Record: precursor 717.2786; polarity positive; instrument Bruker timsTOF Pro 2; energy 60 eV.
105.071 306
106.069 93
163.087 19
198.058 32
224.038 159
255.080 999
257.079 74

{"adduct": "[2M+H]+", "formula": "C19H22N2O3S", "smiles": "CC(c1ccccc1)N(C)C(=O)c1ccc(N2CCCS2(=O)=O)cc1", "name": "4-(1,1-dioxo-1lambda6,2-thiazolidin-2-yl)-N-methyl-N-(1-phenylethyl)benzamide"}
